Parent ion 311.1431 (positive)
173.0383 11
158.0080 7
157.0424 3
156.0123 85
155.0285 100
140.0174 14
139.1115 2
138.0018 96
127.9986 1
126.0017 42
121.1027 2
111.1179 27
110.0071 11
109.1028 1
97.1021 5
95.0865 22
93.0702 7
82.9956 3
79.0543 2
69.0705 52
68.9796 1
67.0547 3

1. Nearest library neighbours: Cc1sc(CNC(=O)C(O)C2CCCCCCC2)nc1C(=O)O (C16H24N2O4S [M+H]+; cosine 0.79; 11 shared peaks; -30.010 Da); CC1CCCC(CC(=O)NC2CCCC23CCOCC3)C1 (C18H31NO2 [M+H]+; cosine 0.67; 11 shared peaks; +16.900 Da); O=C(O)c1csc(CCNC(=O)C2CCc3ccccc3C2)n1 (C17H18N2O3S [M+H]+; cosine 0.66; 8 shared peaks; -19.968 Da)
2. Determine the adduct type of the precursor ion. [M+H]+
3. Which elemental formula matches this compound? C15H22N2O3S
4. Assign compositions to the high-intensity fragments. 156.0123 C6H6NO2S+; 155.0285 C6H7N2OS+; 140.0174 C6H6NOS+; 138.0018 C6H4NOS+; 126.0017 C5H4NOS+; 111.1179 C8H15+; 95.0865 C7H11+; 69.0705 C5H9+
5. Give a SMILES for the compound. C(C(=O)NCc1nc(C(=O)O)c(C)s1)C1CCCC(C)C1
6. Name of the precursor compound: 5-methyl-2-{[2-(3-methylcyclohexyl)acetamido]methyl}-1,3-thiazole-4-carboxylic acid
7. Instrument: Bruker timsTOF Pro 2
8. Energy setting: 40 eV
9. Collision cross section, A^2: 176.3
